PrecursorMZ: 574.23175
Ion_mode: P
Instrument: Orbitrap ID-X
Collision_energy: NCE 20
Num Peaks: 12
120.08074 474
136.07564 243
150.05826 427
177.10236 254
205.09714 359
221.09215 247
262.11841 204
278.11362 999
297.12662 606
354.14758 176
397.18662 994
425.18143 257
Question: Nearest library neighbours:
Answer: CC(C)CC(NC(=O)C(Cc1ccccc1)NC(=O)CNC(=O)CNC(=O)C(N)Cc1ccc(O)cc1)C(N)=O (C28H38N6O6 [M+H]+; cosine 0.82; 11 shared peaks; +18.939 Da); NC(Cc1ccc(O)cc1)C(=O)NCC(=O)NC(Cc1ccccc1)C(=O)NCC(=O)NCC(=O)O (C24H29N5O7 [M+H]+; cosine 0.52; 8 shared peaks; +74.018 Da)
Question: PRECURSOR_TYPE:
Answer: [M+H]+
Question: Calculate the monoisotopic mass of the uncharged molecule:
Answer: 573.2257
Question: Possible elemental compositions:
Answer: C19H36F5N5O7S (-1.9 ppm), C27H35N5O7S (-2.2 ppm), C30H37ClFN3O3S (+2.9 ppm), C22H38ClF6N3O3S (+3.2 ppm), C22H38F3N5O5S2 (-3.8 ppm); 249 CHNOPSFCl formulas within 5 ppm
Question: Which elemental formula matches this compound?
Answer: C27H35N5O7S
Question: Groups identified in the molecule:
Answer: carboxylic acid, amide, phenol, primary amine, thioether, benzene ring
Question: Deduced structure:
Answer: CSCCC(NC(=O)C(Cc1ccccc1)NC(=O)CNC(=O)CNC(=O)C(N)Cc1ccc(O)cc1)C(=O)O
Question: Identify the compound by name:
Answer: MET-enkephalin
Question: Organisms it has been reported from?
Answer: Mytilus edulis
